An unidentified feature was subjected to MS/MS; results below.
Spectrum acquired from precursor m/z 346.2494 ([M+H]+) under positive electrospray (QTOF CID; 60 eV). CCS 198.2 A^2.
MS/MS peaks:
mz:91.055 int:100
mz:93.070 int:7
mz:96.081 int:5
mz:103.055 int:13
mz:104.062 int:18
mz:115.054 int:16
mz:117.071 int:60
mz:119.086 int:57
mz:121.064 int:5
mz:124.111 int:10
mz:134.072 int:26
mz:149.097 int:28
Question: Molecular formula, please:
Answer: C20H31N3O2
Question: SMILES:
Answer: COc1ccc(C)cc1C(C)NCC(=O)NC1CCN(C2CC2)CC1
